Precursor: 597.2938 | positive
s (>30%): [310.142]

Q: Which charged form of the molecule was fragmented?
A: [2M+Na]+
Q: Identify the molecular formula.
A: C17H21NO3
Q: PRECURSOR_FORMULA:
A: C34H42N2NaO6+
Q: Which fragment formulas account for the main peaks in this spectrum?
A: 310.142 C17H21NNaO3+
Q: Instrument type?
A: Bruker timsTOF Pro 2
Q: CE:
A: 20 eV
Q: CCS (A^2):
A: 237.9
